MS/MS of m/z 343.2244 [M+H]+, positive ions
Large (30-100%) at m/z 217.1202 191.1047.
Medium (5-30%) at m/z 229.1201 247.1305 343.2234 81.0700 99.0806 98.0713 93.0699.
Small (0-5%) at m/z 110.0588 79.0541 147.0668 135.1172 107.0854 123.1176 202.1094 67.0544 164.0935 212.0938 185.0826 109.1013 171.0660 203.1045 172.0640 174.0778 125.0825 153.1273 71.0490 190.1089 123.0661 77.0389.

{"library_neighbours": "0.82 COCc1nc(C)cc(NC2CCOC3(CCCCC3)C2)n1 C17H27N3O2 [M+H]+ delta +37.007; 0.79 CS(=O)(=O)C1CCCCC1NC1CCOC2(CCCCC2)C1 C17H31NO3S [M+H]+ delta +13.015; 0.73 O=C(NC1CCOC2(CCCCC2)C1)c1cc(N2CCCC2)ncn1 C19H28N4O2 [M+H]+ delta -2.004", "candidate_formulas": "C18H26N6O (+0.9 ppm), C14H31FN2O6 (+1.5 ppm), C17H30N2O5 (+4.8 ppm), C20H32F2S (-6.3 ppm), C13H32FN4O3P (-7.3 ppm); 27 CHNOPSFCl formulas within 10 ppm", "formula": "C18H26N6O", "fragments": "247.1305 C11H15N6O+, 229.1201 C11H13N6+, 217.1202 C10H13N6+, 191.1047 C8H11N6+, 81.0700 C6H9+", "smiles": "Cc1cc(N)n(-c2cc(NC3CCOC4(CCCCC4)C3)ncn2)n1", "name": "6-(5-amino-3-methyl-1H-pyrazol-1-yl)-N-{1-oxaspiro[5.5]undecan-4-yl}pyrimidin-4-amine", "instrument": "Bruker timsTOF Pro 2", "collision_energy": "40 eV", "ccs": "190.4"}
